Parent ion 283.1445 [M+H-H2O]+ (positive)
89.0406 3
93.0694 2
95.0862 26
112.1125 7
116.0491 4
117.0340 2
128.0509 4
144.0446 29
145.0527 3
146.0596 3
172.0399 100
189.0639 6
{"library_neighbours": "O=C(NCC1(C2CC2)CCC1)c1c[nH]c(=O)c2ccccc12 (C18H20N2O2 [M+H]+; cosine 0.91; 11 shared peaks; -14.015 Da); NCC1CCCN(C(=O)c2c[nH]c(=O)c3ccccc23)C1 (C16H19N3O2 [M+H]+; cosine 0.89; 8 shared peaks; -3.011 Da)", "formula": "C17H20N2O3", "fragments": "172.0399 C10H6NO2+; 144.0446 C9H6NO+; 112.1125 C7H14N+", "groups": "amide, benzene ring, furan", "name": "N1-[1-(1-benzofuran-2-yl)ethyl]-N'1-methylcyclobutane-1,1-dicarboxamide", "smiles": "CNC(=O)C1(C(=O)NC(C)c2cc3ccccc3o2)CCC1", "instrument": "Bruker timsTOF Pro 2", "collision_energy": "40 eV", "ccs": "176.4"}
